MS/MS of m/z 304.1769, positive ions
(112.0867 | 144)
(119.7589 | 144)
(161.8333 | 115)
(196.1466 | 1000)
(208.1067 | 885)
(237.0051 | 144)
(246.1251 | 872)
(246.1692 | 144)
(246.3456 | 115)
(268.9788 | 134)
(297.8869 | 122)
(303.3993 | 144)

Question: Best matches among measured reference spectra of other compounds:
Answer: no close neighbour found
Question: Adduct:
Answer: [M+H]+
Question: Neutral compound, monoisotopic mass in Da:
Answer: 303.1695
Question: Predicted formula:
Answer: C15H21N5O2
Question: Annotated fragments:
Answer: 246.1692 C13H20N5+; 208.1067 C10H14N3O2+; 112.0867 C5H10N3+
Question: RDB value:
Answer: 8
Question: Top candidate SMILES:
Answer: C(C)n1cc(OC2CCCC2NC(=O)c2cn[nH]c2C)cn1
Question: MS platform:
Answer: Bruker timsTOF Pro 2
Question: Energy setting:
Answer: stepped 20/40/60 eV
Question: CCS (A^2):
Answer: 246.6
